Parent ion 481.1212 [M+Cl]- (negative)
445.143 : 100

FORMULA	C22H24ClFN4O3
PRECURSOR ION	C22H24Cl2FN4O3-
FRAGMENTS	445.143 C22H23ClFN4O3-
RDBE	12
CLASS	Benzodiazines
SMILES	COc1cc2ncnc(Nc3ccc(F)c(Cl)c3)c2cc1OCCCN1CCOCC1
NAME	Gefitinib
INSTRUMENT	Orbitrap ID-X
COLLISION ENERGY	15% (normalized)
